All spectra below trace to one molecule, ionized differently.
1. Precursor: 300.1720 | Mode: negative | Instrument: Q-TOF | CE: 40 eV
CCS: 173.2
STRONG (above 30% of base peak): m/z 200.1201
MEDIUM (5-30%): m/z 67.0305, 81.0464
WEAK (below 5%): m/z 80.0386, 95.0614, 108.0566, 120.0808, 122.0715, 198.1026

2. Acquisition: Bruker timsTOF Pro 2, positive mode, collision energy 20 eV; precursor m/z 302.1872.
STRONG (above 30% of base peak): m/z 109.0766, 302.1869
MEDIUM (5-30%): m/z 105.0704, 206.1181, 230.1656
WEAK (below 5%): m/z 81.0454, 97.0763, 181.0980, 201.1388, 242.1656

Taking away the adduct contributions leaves 301.1793 from 300.1720 as [M-H]-; 301.1799 from 302.1872 as [M+H]+.
formula: C17H23N3O2
fragments: from the [M+H]+ precursor, 230.1656 C14H20N3+, 206.1181 C12H16NO2+, 109.0766 C6H9N2+, 105.0704 C8H9+
smiles: CCn1ccnc1CN(CCC(=O)O)Cc1cccc(C)c1
